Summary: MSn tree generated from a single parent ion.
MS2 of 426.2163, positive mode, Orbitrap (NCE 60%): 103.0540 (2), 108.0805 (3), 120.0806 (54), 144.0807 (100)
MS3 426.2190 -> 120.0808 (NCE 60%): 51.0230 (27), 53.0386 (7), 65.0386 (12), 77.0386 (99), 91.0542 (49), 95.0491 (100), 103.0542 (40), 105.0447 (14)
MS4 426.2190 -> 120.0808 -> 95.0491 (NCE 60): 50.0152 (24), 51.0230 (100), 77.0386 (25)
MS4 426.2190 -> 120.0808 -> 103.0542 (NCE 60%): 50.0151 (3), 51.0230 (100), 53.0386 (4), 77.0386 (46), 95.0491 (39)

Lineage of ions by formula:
C27H28N3O2+ -(C19H18N2O2)-> C8H10N+ -(H3N)-> C8H7+
adduct: [M+H]+
formula: C27H27N3O2
class: Organic acids and derivatives > Carboxylic acids and derivatives > Amino acids, peptides, and analogues
smiles: Cc1[nH]c2ccccc2c1CC(=O)NC(Cc1ccccc1)C(=O)N(C)c1ccccc1
name: pf74
